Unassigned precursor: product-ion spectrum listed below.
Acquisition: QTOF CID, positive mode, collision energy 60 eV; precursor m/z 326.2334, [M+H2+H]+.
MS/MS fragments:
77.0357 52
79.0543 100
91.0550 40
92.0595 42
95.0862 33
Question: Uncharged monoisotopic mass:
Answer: 323.2097
Question: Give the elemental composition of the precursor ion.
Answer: C18H32NO4+
Question: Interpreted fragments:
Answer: 95.0862 C7H11+; 91.0550 C7H7+; 79.0543 C6H7+
Question: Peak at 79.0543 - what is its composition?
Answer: C6H7+
Question: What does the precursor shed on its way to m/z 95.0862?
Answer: C11H21NO4
Question: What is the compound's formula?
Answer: C18H29NO4
Question: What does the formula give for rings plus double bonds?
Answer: 5
Question: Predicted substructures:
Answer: amide
Question: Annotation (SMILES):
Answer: C=C(C)C1OCCC1C(=O)NC1CC(OCC)C12CCOCC2
Question: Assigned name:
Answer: (2S,3R)-N-{3-ethoxy-7-oxaspiro[3.5]nonan-1-yl}-2-(prop-1-en-2-yl)oxolane-3-carboxamide
